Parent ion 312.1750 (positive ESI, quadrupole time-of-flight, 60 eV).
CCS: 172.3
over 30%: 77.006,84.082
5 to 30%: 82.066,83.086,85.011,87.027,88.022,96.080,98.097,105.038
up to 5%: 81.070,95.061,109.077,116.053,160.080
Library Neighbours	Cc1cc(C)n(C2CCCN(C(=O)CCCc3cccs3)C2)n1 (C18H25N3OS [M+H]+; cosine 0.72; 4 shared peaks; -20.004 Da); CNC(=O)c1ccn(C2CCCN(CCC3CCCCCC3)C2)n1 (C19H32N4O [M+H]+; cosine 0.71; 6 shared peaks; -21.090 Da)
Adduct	[M+H]+
Candidate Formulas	C10H20F3N7O (-1.3 ppm), C15H25N3O2S (+3.1 ppm), C17H26ClNO2 (+8.1 ppm); 25 CHNOPSFCl formulas within 10 ppm
Formula	C15H25N3O2S
Fragments	105.038 C4H9OS+; 98.097 C6H12N+; 88.022 C3H6NS+; 87.027 C4H7S+; 84.082 C5H10N+; 83.086 C6H11+; 82.066 C5H8N+; 77.006 C2H5OS+
Rdbe	5
Name	4-[(5-cyclohexyl-1,2,4-oxadiazol-3-yl)methyl]-2,2-dimethyl-1lambda4-thiomorpholin-1-one
Smiles	CC1(C)CN(Cc2noc(C3CCCCC3)n2)CCS1=O
